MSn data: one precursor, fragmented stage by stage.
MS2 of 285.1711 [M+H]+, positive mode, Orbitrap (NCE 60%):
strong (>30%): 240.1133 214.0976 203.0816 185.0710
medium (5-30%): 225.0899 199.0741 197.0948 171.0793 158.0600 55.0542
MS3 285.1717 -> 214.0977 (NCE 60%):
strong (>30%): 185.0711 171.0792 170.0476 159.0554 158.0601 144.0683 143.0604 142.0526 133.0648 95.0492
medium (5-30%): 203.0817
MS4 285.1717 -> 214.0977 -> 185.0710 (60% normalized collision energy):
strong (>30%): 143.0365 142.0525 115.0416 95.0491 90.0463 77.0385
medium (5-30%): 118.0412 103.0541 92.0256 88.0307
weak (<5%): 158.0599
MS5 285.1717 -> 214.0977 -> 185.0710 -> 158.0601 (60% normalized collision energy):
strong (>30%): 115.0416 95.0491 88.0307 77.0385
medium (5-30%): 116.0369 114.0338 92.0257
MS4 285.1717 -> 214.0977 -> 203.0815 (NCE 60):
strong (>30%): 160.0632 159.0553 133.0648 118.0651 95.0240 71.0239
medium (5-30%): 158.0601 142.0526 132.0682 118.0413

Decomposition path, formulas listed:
C16H21N4O+ -(C4H9N)-> C12H12N3O+ -(CH3N)-> C11H9N2O+ -(CHN)-> C10H8NO+
{"formula": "C16H20N4O", "smiles": "COc1ccc(-c2ccnc(N3CCC(N)CC3)n2)cc1", "name": "1-[4-(4-methoxyphenyl)pyrimidin-2-yl]piperidin-4-amine"}
